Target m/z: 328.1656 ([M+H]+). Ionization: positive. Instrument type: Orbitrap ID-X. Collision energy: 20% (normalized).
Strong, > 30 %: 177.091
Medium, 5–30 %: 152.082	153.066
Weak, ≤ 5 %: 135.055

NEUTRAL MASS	327.1583
FORMULA	C18H21N3O3
NAME	N-(5,6-dimethoxy-2,3-dihydro-1H-inden-1-yl)-1,4,5,6-tetrahydrocyclopenta[c]pyrazole-3-carboxamide
SMILES	COc1cc2c(cc1OC)C(NC(=O)c1n[nH]c3c1CCC3)CC2
